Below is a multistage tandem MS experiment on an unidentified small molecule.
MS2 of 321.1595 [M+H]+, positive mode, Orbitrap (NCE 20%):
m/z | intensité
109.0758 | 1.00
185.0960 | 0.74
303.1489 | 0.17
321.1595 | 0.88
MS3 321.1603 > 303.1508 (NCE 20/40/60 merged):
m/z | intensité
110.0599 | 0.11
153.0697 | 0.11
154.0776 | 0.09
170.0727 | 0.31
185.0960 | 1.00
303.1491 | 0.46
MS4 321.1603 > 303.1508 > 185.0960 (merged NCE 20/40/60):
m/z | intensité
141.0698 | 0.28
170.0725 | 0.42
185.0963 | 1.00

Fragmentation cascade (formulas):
C20H21N2O2+ -(H2O)-> C20H19N2O+ -(C7H6N2)-> C13H13O+
{"formula": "C20H20N2O2", "smiles": "COc1ccc2cc(C(C)C(=O)NCc3ccccn3)ccc2c1"}
